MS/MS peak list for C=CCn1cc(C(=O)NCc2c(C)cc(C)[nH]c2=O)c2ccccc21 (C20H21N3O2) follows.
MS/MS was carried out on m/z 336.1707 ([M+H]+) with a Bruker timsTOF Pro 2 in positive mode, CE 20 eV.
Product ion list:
124.0761	5 <C7H10NO+>
136.0762	100 <C8H10NO+>
179.0820	3 <C9H11N2O2+>
184.0762	67 <C12H10NO+>
201.1027	8 <C12H13N2O+>
293.1652	4
319.1439	4 <C20H19N2O2+>
336.1713	9 <C20H22N3O2+>
Ion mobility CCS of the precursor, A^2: 185.1
